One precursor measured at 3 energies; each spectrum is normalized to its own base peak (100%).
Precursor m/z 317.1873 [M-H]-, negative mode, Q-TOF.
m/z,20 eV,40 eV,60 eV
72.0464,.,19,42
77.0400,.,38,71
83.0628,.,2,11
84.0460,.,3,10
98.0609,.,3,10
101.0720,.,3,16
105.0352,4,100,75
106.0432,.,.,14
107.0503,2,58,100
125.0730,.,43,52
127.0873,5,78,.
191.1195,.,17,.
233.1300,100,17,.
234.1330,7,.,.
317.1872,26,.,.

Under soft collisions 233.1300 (C13H17N2O2-) leads; under hard collisions 107.0503 (C7H7O-) leads.
Empirical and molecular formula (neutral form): C18H26N2O3. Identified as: 3-cyclopropyl-3-hydroxy-1-{4-[(4-hydroxyphenyl)methyl]piperazin-1-yl}butan-1-one. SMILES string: CC(O)(CC(=O)N1CCN(Cc2ccc(O)cc2)CC1)C1CC1.
